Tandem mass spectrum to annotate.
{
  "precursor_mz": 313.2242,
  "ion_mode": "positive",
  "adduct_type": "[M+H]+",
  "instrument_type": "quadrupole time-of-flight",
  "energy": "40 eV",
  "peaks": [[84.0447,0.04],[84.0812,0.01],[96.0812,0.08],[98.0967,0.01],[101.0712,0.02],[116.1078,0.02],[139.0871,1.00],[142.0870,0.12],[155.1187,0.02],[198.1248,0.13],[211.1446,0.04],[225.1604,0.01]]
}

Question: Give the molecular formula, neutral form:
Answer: C15H28N4O3
Question: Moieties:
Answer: amide; tertiary amine; urea; piperidine; morpholine
Question: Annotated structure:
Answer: CNC(=O)CN1CCC(NC(=O)N2CC(C)OC(C)C2)CC1
Question: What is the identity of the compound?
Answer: 2,6-dimethyl-N-{1-[(methylcarbamoyl)methyl]piperidin-4-yl}morpholine-4-carboxamide
